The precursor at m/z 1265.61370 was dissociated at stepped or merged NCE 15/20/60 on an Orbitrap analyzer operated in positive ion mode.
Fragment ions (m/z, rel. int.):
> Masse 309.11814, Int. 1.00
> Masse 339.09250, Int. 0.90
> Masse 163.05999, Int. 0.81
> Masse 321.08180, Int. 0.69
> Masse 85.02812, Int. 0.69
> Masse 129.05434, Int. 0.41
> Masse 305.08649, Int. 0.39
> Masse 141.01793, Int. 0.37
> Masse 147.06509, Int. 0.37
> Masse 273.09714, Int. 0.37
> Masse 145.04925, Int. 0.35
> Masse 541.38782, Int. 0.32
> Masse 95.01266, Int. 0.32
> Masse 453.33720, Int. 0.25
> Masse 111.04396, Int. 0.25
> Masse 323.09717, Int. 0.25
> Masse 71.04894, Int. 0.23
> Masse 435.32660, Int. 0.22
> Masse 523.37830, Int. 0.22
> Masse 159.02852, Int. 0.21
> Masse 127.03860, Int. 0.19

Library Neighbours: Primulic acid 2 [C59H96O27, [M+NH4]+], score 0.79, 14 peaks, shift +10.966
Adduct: [M+H]+
Formula: C60H96O28
Precursor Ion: C60H97O28+
Class: Terpene glycosides
Smiles: C12CCC3(C)C(CC=C4C5CC(C)(C)C(OC(C)=O)C(OC(=O)C(C)C)C5(CO)C(O)C(O)C43C)C1(C)CCC(OC1OC(C)C(OC3OC(C(=O)O)C(O)C(OC4OC(CO)C(O)C(O)C4OC4OC(CO)C(O)C(O)C4O)C3O)C(O)C1O)C2(C)C
